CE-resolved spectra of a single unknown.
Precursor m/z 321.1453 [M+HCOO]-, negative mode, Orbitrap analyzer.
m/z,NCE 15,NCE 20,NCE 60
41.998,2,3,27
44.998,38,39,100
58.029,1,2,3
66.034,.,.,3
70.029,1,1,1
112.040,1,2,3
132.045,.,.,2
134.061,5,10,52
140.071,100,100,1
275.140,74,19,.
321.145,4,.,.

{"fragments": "275.140 C15H19N2O3-; 140.071 C7H10NO2-; 134.061 C8H8NO-; 41.998 CNO-", "formula": "C15H20N2O3", "smiles": "O=C(NCCC1(O)CCC1)Nc1cccc2c1CCO2"}
